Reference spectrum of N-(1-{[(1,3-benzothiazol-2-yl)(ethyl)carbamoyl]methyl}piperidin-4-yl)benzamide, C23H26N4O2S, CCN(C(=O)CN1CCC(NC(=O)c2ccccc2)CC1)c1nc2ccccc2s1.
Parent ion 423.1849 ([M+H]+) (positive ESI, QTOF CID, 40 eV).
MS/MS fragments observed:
peakList = [(174.092, 100, "C11H12NO+"), (105.034, 82, "C7H5O+"), (217.134, 54, "C13H17N2O+"), (219.059, 19, "C11H11N2OS+"), (191.064, 10, "C10H11N2S+"), (179.064, 6, "C9H11N2S+"), (77.038, 5, "C6H5+"), (188.107, 3, "C12H14NO+")]
CCS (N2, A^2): 207.4
